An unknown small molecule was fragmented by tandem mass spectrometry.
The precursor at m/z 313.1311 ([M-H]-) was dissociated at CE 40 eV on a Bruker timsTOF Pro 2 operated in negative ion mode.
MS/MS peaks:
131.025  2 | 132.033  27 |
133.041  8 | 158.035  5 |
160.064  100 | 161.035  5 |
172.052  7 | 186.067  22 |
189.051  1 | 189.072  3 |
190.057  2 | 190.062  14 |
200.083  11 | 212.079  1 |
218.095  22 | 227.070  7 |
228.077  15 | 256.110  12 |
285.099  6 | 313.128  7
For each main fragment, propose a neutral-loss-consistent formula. 256.110 C14H14N3O2-; 228.077 C12H10N3O2-; 218.095 C11H12N3O2-; 200.083 C11H10N3O-; 190.062 C9H8N3O2-; 186.067 C10H8N3O-; 160.064 C9H8N2O-; 132.033 C7H4N2O-. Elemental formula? C16H18N4O3. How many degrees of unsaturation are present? 10. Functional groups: amide, lactam, benzene ring, piperazine, imidazole. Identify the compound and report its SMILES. CCn1c(=O)[nH]c2ccc(C(=O)N3CC(=O)N(C)C4CC43)cc21.
